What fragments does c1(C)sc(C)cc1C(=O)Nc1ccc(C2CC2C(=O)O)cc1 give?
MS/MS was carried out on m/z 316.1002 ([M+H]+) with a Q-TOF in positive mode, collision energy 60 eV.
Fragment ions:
Masse 139.022, Int. 100 [C7H7OS+]; Masse 134.060, Int. 7 [C8H8NO+]; Masse 130.066, Int. 7 [C9H8N+]; Masse 113.042, Int. 7 [C6H9S+]; Masse 111.027, Int. 66 [C6H7S+]; Masse 103.054, Int. 10 [C8H7+]; Masse 91.054, Int. 6 [C7H7+]; Masse 79.055, Int. 13 [C6H7+]; Masse 78.046, Int. 17 [C6H6+]; Masse 77.039, Int. 38 [C6H5+]; Masse 70.995, Int. 12; Masse 67.054, Int. 20
CCS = 183.9
